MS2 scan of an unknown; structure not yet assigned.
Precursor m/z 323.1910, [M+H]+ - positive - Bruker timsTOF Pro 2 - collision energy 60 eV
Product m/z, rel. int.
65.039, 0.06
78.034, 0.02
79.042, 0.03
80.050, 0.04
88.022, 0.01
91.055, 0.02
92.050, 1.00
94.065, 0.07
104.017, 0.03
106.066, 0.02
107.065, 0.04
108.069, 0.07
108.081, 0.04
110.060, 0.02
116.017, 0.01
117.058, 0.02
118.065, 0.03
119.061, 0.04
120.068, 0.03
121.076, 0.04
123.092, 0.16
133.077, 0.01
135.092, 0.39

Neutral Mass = 322.1827
Precursor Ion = C16H27N4OS+
Fragments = 135.092 C8H11N2+, 123.092 C7H11N2+, 92.050 C6H6N+
Formula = C16H26N4OS
Smiles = CC(C)C1CN(C(=O)NCc2cccnc2N(C)C)CCS1
